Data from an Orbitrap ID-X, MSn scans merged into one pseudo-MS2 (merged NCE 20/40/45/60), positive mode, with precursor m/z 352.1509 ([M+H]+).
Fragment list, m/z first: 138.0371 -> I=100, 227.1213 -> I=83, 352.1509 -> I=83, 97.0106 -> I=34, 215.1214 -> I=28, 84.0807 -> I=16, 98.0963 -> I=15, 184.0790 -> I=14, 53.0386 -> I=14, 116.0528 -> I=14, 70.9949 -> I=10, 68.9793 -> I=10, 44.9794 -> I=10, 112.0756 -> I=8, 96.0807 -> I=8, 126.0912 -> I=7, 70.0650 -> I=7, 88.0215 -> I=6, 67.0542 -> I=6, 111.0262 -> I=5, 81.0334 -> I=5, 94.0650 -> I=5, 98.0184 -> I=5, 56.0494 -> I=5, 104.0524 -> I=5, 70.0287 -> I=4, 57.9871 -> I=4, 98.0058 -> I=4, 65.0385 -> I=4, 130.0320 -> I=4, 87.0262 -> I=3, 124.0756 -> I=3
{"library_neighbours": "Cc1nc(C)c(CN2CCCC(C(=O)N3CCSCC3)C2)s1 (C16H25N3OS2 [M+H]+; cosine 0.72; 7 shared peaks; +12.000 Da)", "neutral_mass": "351.1439", "candidate_formulas": "C17H25N3OS2 (-0.8 ppm), C9H18F5N7O2 (-1.7 ppm), C10H22FN9S2 (+3.6 ppm), C11H22ClN7O4 (+4.1 ppm), C10H22N7O5P (+4.6 ppm); 33 CHNOPSFCl formulas within 5 ppm", "formula": "C17H25N3OS2", "groups": "amide, tertiary amine, thioether, piperidine, thiazole", "smiles": "O=C(C1CCCN(Cc2nc3c(s2)CCC3)C1)N1CCSCC1"}
